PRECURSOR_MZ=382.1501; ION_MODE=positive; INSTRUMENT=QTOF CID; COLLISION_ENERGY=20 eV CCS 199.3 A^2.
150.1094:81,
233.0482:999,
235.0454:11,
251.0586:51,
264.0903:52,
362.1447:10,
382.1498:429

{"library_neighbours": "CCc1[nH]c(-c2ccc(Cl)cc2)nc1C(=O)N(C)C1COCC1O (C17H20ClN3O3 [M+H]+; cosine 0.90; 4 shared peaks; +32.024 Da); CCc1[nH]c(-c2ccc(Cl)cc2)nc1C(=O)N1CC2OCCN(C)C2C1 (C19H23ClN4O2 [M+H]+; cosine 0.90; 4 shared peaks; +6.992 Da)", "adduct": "[M+H]+", "formula": "C19H22ClF2N3O", "smiles": "CCc1[nH]c(-c2ccc(Cl)cc2)nc1C(=O)N(C)C1CCC(F)(F)CC1"}
